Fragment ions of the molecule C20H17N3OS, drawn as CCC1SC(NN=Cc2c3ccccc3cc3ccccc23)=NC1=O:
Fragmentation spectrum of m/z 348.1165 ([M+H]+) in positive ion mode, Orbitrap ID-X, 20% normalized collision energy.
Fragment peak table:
348.1164 / 38 C20H18N3OS+
204.0809 / 100 C15H10N+
179.0855 / 3 C14H11+
170.0383 / 63 C6H8N3OS+
145.0429 / 39 C5H9N2OS+
142.0433 / 13 C5H8N3S+
69.0333 / 2 C4H5O+
